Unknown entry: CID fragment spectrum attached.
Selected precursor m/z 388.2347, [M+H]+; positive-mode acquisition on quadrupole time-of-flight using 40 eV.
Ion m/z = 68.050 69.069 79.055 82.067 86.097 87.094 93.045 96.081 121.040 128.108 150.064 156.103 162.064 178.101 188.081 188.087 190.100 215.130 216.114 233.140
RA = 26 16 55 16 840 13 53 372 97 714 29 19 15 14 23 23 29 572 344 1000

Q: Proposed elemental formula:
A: C20H29N5O3
Q: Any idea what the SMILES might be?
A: C1CC2CN(C(=O)C(NC(C)=O)C(C)(C)C)C1CN2C(=O)c1cnc(C)cn1
